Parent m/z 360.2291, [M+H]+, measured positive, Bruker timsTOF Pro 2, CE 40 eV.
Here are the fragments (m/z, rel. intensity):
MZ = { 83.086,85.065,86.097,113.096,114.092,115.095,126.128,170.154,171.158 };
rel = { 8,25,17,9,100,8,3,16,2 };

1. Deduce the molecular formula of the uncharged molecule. C20H29N3O3
2. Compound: N-{[3-(4-ethoxyphenyl)-1,2,4-oxadiazol-5-yl]methyl}-N-ethyl-2,2-dimethyloxan-4-amine
3. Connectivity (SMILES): CCOc1ccc(-c2noc(CN(CC)C3CCOC(C)(C)C3)n2)cc1
